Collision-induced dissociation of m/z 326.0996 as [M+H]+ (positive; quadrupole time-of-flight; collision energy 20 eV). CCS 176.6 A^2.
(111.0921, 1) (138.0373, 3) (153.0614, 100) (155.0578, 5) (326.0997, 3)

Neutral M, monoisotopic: 325.0919
Give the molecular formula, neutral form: C14H19N3O2S2
Annotated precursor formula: C14H20N3O2S2+
Product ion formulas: 153.0614 C8H11NS+
m/z 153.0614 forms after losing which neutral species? C6H9N2O2S
Putative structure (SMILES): CSc1ccc(N(C)S(=O)(=O)c2cn(C(C)C)cn2)cc1
What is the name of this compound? N-methyl-N-[4-(methylsulfanyl)phenyl]-1-(propan-2-yl)-1H-imidazole-4-sulfonamide
